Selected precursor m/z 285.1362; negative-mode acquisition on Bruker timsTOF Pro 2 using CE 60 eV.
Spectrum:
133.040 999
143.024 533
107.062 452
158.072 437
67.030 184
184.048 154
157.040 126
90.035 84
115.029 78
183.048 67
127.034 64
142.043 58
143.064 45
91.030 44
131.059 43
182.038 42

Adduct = [M-H]-
Candidate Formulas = C7H20ClFN8O (+0.7 ppm), C15H18N4O2 (+1.7 ppm), C11H24ClFN2O3 (-8.6 ppm); 22 CHNOPSFCl formulas within 10 ppm
Formula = C15H18N4O2
Smiles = CC(C)N(C)C(=O)C(=O)Nc1cccc(-n2ccnc2)c1
